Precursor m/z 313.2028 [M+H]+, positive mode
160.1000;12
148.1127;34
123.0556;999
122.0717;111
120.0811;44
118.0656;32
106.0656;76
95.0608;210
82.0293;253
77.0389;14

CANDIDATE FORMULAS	C18H24N4O (+1.6 ppm), C18H32S2 (+3.1 ppm), C17H29ClN2O (-4.2 ppm), C12H29ClN4O3 (+8.7 ppm), C11H29N4O4P (+9.2 ppm); 20 CHNOPSFCl formulas within 10 ppm
FORMULA	C18H24N4O
PRECURSOR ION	C18H25N4O+
SMILES	CCC1CN(c2ccccc2)CCN1C(=O)c1nc(C)[nH]c1C
INSTRUMENT	Bruker timsTOF Pro 2
COLLISION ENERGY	60 eV
CCS	174.3
